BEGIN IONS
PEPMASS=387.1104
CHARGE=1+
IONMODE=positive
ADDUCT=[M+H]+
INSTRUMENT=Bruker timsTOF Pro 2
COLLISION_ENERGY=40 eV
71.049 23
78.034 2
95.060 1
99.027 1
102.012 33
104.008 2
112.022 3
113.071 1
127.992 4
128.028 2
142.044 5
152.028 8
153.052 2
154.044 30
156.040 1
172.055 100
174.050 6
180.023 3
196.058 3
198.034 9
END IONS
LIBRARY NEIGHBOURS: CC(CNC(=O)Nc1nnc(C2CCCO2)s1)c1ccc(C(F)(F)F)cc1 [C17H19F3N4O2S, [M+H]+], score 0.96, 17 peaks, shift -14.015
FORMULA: C16H17F3N4O2S
PRECURSOR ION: C16H18F3N4O2S+
GROUPS: urea; benzene ring; trifluoromethyl
SMILES: O=C(NCCc1ccc(C(F)(F)F)cc1)Nc1nnc(C2CCCO2)s1
